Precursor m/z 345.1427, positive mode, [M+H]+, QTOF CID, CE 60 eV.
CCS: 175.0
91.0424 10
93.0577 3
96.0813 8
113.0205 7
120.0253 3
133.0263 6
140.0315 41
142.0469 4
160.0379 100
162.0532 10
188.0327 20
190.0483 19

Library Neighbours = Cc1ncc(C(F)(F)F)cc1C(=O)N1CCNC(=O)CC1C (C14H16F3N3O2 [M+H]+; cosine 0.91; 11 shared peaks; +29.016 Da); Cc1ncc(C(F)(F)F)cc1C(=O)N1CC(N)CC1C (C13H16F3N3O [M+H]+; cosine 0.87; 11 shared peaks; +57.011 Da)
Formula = C16H19F3N2O3
Smiles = FC(F)(F)c1cnc(C)c(C(=O)N2CCCC(CC(=O)O)CC2)c1
Name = 2-{1-[2-methyl-5-(trifluoromethyl)pyridine-3-carbonyl]azepan-4-yl}acetic acid
